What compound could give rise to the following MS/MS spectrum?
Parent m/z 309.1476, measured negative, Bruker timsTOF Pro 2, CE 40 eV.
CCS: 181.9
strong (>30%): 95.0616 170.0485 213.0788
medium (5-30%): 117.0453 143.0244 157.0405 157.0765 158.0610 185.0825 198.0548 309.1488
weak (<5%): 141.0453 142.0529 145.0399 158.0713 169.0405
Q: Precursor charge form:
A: [M-H]-
Q: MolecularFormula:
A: C16H18N6O
Q: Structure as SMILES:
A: Cc1cc(C(=O)Nc2cccc(-c3nnc(C)n3C)c2)n(C)n1
Q: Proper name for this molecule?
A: N-[3-(4,5-dimethyl-4H-1,2,4-triazol-3-yl)phenyl]-1,3-dimethyl-1H-pyrazole-5-carboxamide
